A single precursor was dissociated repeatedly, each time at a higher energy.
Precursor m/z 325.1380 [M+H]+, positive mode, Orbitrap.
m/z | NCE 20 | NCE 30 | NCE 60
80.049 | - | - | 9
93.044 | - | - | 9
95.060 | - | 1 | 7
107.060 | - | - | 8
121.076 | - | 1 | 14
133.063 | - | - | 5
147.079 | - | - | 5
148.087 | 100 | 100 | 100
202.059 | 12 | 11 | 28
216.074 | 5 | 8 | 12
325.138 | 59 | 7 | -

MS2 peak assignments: 216.074 C9H9F3N3+, 202.059 C8H7F3N3+, 148.087 C8H10N3+, 121.076 C7H9N2+
Empirical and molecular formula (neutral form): C14H15F3N6
SMILES: Cc1ccc(N2CC(N(C)c3nccc(C(F)(F)F)n3)C2)nn1
Identify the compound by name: N-methyl-N-[1-(6-methylpyridazin-3-yl)azetidin-3-yl]-4-(trifluoromethyl)pyrimidin-2-amine
